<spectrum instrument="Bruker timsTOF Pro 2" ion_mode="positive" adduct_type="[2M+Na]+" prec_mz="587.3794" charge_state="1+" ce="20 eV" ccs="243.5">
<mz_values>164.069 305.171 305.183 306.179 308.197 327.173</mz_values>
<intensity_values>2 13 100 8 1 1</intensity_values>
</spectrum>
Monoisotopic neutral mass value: 282.1943
Give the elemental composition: C15H26N2O3
Molecular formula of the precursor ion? C30H52N4NaO6+
Label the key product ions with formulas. 305.183 C15H26N2NaO3+
Structure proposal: CN(C(=O)CN1CCCCC1C(=O)O)C1CCCCC1
